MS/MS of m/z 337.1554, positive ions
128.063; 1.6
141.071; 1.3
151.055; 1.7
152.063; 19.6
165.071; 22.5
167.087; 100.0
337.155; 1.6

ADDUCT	[M+H]+
CANDIDATE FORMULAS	C20H20N2O3 (+2.2 ppm), C10H18F6N6 (-4.7 ppm), C12H25ClN6OS (-5.3 ppm), C20H20F4 (-5.9 ppm), C10H24N8OS2 (-9.9 ppm); 53 CHNOPSFCl formulas within 10 ppm
FORMULA	C20H20N2O3
GROUPS	amide, imide, benzene ring
SMILES	c1ccc(CN(C)C(=O)CC2CC(=O)NC2=O)cc1-c1ccccc1
NAME	N-({[1,1'-biphenyl]-3-yl}methyl)-2-(2,5-dioxopyrrolidin-3-yl)-N-methylacetamide
INSTRUMENT	Bruker timsTOF Pro 2
COLLISION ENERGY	stepped 20/40/60 eV
CCS	188.6
